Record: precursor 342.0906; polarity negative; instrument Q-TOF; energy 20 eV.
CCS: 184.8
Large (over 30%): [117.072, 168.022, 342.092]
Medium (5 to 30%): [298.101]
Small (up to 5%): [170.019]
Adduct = [M-H]-
Candidate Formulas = C19H18ClNO3 (+1.0 ppm), C25H13NO (-5.4 ppm), C10H17N9OS2 (-5.5 ppm); 80 CHNOPSFCl formulas within 10 ppm
Formula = C19H18ClNO3
Fragments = 298.101 C18H17ClNO-, 168.022 C8H7ClNO-, 117.072 C9H9-
Neutral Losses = CO2 (carbon dioxide) to 298.101
Groups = carboxylic acid; amide; benzene ring; pyrrolidine; aryl chloride
Name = rac-(3R,4R)-1-(3-chloro-2-methylbenzoyl)-4-phenylpyrrolidine-3-carboxylic acid
Smiles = Cc1c(Cl)cccc1C(=O)N1CC(C(=O)O)C(c2ccccc2)C1
